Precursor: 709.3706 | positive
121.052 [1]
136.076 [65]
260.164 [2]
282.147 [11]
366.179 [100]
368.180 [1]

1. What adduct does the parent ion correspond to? [2M+Na]+
2. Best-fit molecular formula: C19H25N3O3
3. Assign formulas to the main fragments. 366.179 C19H25N3NaO3+; 282.147 C16H21NNaO2+; 136.076 C8H10NO+
4. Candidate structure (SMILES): COc1ccccc1C(NC(=O)CCC1CCCC1)c1noc(C)n1
5. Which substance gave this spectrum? 3-cyclopentyl-N-[(2-methoxyphenyl)(5-methyl-1,2,4-oxadiazol-3-yl)methyl]propanamide
6. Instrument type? Bruker timsTOF Pro 2
7. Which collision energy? 60 eV
8. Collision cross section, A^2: 274.8
